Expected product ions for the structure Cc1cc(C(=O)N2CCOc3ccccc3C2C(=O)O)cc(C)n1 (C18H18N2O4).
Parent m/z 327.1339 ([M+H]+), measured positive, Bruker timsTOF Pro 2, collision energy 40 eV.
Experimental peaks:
+++ (> 30 %)	107.073 [C7H9N+] 108.081 [C7H10N+] 136.076 [C8H10NO+] 148.076 [C9H10NO+] 149.108 [C9H13N2+] 177.103 [C10H13N2O+]
++ (5–30 %)	106.066 [C7H8N+] 121.089 [C8H11N+] 122.097 [C8H12N+] 134.061 [C8H8NO+] 146.060 [C9H8NO+] 152.071 [C8H10NO2+] 223.064 253.133 [C16H17N2O+] 283.145 [C17H19N2O2+] 327.134 [C18H19N2O4+]
Collision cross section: 180.3
